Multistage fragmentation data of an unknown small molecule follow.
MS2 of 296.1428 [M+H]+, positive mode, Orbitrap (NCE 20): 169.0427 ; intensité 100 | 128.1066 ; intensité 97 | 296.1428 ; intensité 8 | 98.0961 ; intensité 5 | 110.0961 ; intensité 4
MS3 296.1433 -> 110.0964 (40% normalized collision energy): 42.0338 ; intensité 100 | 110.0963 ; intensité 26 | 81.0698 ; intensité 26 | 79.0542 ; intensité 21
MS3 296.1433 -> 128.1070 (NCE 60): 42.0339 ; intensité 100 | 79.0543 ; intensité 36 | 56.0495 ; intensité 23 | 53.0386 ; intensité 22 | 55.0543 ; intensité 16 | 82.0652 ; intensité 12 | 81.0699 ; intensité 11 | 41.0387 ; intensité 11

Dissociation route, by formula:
C14H22N3O2S+ -(C7H10N2O2S)-> C7H12N+
C14H22N3O2S+ -(C7H8N2OS)-> C7H14NO+
Chemical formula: C14H21N3O2S. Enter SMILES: CC(CNC(=O)N1CCC2(CCO2)CC1)c1nccs1. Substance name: N-[2-(1,3-thiazol-2-yl)propyl]-1-oxa-7-azaspiro[3.5]nonane-7-carboxamide.
